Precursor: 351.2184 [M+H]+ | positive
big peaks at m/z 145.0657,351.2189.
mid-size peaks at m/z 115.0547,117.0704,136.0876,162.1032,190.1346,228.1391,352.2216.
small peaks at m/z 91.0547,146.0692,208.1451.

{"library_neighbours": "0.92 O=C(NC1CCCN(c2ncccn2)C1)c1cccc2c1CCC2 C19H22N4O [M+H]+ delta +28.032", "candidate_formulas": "C21H26N4O (+1.3 ppm), C13H27F5N4O (+1.8 ppm), C17H34O5S (-4.5 ppm), C18H30N4OS (-8.3 ppm); 28 CHNOPSFCl formulas within 10 ppm", "formula": "C21H26N4O", "fragments": "228.1391 C15H18NO+; 190.1346 C11H16N3+; 145.0657 C10H9O+; 117.0704 C9H9+; 115.0547 C9H7+", "smiles": "C(=O)(NC1CCCN(c2cc(CC)ncn2)C1)c1cccc2c1CCC2", "instrument": "Bruker timsTOF Pro 2", "collision_energy": "stepped 20/40/60 eV", "ccs": "185.6"}
